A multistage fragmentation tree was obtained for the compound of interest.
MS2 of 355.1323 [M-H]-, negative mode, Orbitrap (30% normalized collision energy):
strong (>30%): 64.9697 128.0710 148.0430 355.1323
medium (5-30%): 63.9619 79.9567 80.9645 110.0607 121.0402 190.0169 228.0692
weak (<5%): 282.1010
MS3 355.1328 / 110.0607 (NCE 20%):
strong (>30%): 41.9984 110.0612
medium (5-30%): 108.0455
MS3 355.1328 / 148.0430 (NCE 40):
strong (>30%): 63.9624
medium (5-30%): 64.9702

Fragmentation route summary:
C16H23N2O5S-, minus C10H15NO4S gives C6H8NO-
C16H23N2O5S-, minus C11H13NO3 gives C5H10NO2S-
Q: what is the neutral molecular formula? C16H24N2O5S. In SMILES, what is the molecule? COCCN(Cc1ccccc1)S(=O)(=O)N1CCC(C(=O)O)CC1.
